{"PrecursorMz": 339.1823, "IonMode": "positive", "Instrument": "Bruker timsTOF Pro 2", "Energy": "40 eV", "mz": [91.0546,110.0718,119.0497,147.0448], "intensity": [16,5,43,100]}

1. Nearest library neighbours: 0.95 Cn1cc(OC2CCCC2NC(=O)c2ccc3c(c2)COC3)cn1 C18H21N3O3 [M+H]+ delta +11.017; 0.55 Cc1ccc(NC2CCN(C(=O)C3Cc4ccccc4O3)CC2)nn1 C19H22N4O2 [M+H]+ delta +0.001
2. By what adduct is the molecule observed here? [M+H]+
3. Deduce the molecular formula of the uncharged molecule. C19H22N4O2
4. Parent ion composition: C19H23N4O2+
5. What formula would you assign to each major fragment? 147.0448 C9H7O2+; 119.0497 C8H7O+; 91.0546 C7H7+
6. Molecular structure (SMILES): C1OCc2ccc(C(=O)N3CCC(Nc4ccc(C)nn4)CC3)cc21
